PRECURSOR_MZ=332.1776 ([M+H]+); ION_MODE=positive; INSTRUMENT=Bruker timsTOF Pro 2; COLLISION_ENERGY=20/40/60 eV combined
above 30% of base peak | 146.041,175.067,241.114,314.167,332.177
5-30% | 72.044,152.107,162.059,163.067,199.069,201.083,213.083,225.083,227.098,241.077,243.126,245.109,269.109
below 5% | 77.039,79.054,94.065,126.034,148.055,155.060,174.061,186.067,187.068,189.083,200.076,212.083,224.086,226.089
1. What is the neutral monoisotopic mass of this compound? 331.1696
2. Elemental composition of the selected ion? C18H23FN3O2+
3. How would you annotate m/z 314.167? C18H21FN3O+
4. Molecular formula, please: C18H22FN3O2
5. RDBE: 9
6. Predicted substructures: amide, alcohol, aniline nitrogen, benzene ring, pyridine, piperidine, aryl fluoride
7. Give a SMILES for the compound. CN(C)C(=O)CC1(O)CCCN(c2nccc3ccc(F)cc23)C1
8. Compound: 2-[1-(7-fluoroisoquinolin-1-yl)-3-hydroxypiperidin-3-yl]-N,N-dimethylacetamide
